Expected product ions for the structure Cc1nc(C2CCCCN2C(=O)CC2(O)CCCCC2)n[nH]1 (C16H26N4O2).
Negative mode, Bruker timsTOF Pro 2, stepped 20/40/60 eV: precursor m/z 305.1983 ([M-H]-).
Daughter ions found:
82.041:2 95.049:3 121.064:4 132.056:4 148.088:22 165.114:58 207.125:100 305.198:26
